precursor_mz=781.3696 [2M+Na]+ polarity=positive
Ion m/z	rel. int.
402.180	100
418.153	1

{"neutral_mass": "379.1896", "formula": "C22H25N3O3", "instrument": "Bruker timsTOF Pro 2", "collision_energy": "40 eV", "ccs": "274.1"}
